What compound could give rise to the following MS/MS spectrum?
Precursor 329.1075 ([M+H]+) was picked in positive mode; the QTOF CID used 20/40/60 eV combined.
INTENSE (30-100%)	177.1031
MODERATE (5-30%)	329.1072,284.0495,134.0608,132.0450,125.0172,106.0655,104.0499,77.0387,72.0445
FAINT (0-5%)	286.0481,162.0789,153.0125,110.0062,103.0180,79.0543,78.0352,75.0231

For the [M+H]+ case the neutral comes to 329.1075 - 1.0073 = 328.1002 Da.
Of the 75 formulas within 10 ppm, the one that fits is C16H16N4O2S (+2.5 ppm, RDBE 11).
Fragment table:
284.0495 C14H10N3O2S+, loss of dimethylamine or ethylamine (C2H7N)
177.1031 C10H13N2O+, loss of C6H4N2OS
134.0608 C8H8NO+, loss of C8H9N3OS
132.0450 C8H6NO+, loss of C8H11N3OS
125.0172 C5H5N2S+, loss of C11H12N2O2
106.0655 C7H8N+, loss of C9H9N3O2S
104.0499 C7H6N+, loss of C9H11N3O2S
77.0387 C6H5+, loss of C10H12N4O2S; phenyl
72.0445 C3H6NO+, loss of C13H11N3OS
Candidate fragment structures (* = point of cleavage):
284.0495 *C(=O)c1cccc(NCc2nc(-c3cccs3)no2)c1
177.1031 *CNc1cccc(C(=O)N(C)C)c1
106.0655 *CNc1cccc(*)c1
104.0499 *CNc1cccc(*)c1
Match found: C16H16N4O2S / CN(C)C(=O)c1cccc(NCc2nc(-c3cccs3)no2)c1
